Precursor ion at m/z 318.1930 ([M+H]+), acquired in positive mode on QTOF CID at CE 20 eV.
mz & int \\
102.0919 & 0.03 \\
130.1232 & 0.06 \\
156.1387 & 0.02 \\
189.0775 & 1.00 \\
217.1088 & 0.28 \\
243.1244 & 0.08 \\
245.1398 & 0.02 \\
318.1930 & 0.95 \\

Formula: C16H23N5O2
Rdbe: 8
Smiles: CCC1CN(c2nccc3c(=O)[nH]cnc23)CCN1CCOC
